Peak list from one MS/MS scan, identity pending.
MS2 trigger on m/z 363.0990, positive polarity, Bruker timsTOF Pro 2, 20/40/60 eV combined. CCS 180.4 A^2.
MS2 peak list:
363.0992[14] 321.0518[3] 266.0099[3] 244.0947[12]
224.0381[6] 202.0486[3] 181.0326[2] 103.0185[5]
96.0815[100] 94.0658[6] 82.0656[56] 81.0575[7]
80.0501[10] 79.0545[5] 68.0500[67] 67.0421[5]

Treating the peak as [M+H]+ leaves a neutral of 363.0990 - 1.0073 = 362.0917 Da.
Mass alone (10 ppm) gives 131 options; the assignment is C15H17F3N2O3S, error +1.5 ppm, RDBE 7.
Going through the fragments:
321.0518 C12H12F3N2O3S+, loss of C3H6
266.0099 C9H7F3NO3S+, loss of C6H11N
224.0381 C10H10NO3S+, loss of C5H8F3N
96.0815 C6H10N+, loss of C9H8F3NO3S
82.0656 C5H8N+, loss of C10H10F3NO3S
81.0575 C5H7N+, loss of C10H11F3NO3S
79.0545 C6H7+, loss of C9H11F3N2O3S
68.0500 C4H6N+, loss of C11H12F3NO3S
67.0421 C4H5N+, loss of C11H13F3NO3S
The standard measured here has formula C15H17F3N2O3S and structure C=CCN(C1CC1)S(=O)(=O)c1ccc(C(=O)NCC(F)(F)F)cc1.
